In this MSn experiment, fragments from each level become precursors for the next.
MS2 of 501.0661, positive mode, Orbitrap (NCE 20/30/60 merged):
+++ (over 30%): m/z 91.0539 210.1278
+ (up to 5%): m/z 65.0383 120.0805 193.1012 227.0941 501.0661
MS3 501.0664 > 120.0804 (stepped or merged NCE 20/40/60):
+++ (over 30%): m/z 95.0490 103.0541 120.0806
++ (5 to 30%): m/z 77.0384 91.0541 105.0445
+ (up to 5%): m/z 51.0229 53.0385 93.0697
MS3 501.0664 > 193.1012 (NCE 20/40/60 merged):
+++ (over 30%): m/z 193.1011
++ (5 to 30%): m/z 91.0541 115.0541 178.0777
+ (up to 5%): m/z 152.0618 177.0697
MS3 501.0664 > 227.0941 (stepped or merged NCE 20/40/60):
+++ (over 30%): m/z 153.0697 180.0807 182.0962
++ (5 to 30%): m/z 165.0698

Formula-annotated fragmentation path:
C23H22IN2O3+ -(C15H12INO3)-> C8H10N+
C23H22IN2O3+ -(C8H9IN2O3)-> C15H13+
Q: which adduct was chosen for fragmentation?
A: [M+H]+
Q: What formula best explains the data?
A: C23H21IN2O3
Q: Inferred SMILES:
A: O=C(O)c1cc(I)ccc1NC(=O)C(Cc1ccccc1)NCc1ccccc1
